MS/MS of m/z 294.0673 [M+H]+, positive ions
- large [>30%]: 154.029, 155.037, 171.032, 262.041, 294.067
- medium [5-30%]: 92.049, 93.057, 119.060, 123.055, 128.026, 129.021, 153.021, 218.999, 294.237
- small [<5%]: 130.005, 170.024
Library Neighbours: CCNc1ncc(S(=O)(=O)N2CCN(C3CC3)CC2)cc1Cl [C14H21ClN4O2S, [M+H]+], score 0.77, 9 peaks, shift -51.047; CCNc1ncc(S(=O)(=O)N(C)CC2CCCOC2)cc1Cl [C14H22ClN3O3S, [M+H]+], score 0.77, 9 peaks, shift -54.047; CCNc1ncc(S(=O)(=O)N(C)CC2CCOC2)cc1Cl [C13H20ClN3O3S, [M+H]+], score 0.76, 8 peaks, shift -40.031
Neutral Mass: 293.0601
Formula: C10H16ClN3O3S
Fragments: 262.041 C9H13ClN3O2S+, 155.037 C7H8ClN2+, 153.021 C7H6ClN2+
Neutral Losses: CH4O (methanol) to 262.041
Groups: methoxy; sulfonamide; pyridine; aryl chloride
Smiles: n1cc(S(=O)(=O)NCCOC)cc(Cl)c1NCC
Instrument: Orbitrap ID-X
Collision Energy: NCE 20/30/60 merged
